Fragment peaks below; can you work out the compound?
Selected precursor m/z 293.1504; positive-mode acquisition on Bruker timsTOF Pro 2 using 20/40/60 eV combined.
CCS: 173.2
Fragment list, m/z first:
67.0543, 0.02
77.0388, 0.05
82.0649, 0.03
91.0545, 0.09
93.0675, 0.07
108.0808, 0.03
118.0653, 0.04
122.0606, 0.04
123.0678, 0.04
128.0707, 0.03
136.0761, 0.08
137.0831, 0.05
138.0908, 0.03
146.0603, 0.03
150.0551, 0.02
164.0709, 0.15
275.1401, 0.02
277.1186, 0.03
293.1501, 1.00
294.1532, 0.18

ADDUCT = [M+H]+
FORMULA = C15H20N2O4
NAME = rac-(3R,4R)-1-[2-hydroxy-6-(propan-2-yl)pyridine-4-carbonyl]-4-methylpyrrolidine-3-carboxylic acid
SMILES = CC1CN(C(=O)c2cc(O)nc(C(C)C)c2)CC1C(=O)O
